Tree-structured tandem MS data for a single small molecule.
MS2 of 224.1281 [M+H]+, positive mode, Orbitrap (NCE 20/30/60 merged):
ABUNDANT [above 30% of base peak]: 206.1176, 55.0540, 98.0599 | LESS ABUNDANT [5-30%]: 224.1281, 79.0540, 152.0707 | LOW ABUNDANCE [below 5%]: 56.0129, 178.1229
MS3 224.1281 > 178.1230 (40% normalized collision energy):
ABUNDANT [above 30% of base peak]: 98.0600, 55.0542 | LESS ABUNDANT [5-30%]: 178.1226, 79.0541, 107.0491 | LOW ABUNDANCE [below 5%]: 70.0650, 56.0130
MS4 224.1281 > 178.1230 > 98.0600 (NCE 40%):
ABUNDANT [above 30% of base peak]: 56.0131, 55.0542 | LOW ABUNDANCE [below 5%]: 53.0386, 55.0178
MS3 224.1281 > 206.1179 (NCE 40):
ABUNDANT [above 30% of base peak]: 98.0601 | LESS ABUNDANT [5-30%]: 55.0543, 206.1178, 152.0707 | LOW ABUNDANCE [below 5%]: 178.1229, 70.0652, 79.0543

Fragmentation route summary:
C12H18NO3+ -(CH2O2)-> C11H16NO+ -(C6H8)-> C5H8NO+
C12H18NO3+ -(H2O)-> C12H16NO2+
FORMULA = C12H17NO3
SMILES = O=C(O)C1CC=CCC1C(=O)N1CCCC1
